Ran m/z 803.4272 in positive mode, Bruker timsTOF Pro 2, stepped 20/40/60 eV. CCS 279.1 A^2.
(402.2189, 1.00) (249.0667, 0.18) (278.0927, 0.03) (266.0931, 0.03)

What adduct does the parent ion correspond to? [2M+H]+. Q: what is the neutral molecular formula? C25H27N3O2. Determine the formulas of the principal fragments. 402.2189 C25H28N3O2+; 278.0927 C16H12N3O2+; 249.0667 C15H9N2O2+. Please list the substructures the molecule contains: amide, benzene ring, pyrrolidine. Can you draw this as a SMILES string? c12ccccc1c(C(=O)N1CCCC1CC1CCCC1)nn(-c1ccccc1)c2=O.
